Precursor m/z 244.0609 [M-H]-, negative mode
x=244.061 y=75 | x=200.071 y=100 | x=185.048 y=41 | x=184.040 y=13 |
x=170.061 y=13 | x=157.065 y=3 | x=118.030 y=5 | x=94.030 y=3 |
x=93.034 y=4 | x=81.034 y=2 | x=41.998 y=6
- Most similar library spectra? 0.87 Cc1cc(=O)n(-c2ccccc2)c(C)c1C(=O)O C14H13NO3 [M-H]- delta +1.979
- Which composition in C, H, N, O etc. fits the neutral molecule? C13H11NO4
- Exercise: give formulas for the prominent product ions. 200.071 C12H10NO2-; 185.048 C11H7NO2-; 170.061 C11H8NO-
- Losses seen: CO2 (carbon dioxide) to 200.071
- Do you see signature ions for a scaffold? 41.998 = cyanate
- In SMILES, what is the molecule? COc1ccccc1-c1ccc(C(=O)O)c(=O)[nH]1
- MS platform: Orbitrap ID-X
- Collision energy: NCE 20/30/60 merged
